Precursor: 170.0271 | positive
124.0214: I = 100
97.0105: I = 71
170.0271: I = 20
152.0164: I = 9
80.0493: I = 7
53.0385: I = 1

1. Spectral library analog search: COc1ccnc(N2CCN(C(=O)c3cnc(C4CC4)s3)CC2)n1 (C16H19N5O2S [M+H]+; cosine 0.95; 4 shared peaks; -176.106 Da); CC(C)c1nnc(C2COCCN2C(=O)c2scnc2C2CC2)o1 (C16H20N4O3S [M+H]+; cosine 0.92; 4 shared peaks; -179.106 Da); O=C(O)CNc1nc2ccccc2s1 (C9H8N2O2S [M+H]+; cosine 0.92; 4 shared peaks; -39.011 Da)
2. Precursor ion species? [M+H]+
3. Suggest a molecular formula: C7H7NO2S
4. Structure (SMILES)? O=C(O)c1ncsc1C1CC1
5. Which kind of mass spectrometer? Orbitrap ID-X
6. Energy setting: NCE 30%
